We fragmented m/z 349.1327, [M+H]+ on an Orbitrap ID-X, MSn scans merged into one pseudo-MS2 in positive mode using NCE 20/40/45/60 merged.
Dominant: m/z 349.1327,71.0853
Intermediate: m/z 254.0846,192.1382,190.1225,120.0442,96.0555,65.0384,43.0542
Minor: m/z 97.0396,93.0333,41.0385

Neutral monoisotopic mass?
348.1256
Anyone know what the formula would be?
C16H20N4O3S
Exercise: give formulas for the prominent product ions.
254.0846 C12H16NO3S+, 192.1382 C12H18NO+, 190.1225 C12H16NO+, 96.0555 C4H6N3+, 71.0853 C5H11+
Candidate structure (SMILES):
CCC(C)(C)C(=O)Nc1ccc(S(=O)(=O)Nc2ncccn2)cc1
